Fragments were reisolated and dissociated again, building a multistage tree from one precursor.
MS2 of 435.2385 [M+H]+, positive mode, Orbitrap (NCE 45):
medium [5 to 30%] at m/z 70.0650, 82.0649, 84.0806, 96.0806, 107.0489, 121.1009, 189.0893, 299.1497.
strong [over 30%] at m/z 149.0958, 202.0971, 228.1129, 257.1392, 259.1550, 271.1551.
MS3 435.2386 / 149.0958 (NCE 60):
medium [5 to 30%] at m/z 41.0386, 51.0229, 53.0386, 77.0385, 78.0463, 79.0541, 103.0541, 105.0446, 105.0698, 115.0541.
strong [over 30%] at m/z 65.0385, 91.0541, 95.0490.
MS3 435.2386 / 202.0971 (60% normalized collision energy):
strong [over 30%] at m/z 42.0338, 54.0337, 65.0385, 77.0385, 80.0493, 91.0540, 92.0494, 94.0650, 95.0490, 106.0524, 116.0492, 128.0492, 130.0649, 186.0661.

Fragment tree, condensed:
C25H31N4O3+, minus C15H18N4O2 gives C10H13O+
C25H31N4O3+, minus C14H19NO2 gives C11H12N3O+
Question: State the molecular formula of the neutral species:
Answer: C25H30N4O3
Question: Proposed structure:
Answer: CC(C)c1ccc(OCC(=O)N2CCC(c3nn(C)c(=O)n3-c3ccccc3)CC2)cc1
